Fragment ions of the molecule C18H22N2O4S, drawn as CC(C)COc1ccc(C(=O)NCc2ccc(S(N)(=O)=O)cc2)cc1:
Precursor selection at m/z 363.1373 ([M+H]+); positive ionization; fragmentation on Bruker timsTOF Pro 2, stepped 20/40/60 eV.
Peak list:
        mz     I(rel) annotation
================================
  121.0290        100    C7H5O2+
  106.0657         66     C7H8N+
  363.1383         63 C18H23N2O4S+
  177.0915         58  C11H13O2+
  282.1495         56 C18H20NO2+
  298.1444         47
  107.0497         23     C7H7O+
   93.0342          8     C6H5O+
   77.0395          8      C6H5+
   89.0393          5      C7H5+
  226.0869          5 C14H12NO2+
  170.0275          5  C7H8NO2S+
CCS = 202.4
